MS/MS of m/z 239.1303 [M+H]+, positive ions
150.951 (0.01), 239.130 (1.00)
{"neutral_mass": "238.1230", "formula": "C11H15FN4O", "rdbe": "6", "instrument": "Orbitrap ID-X", "collision_energy": "NCE 20"}
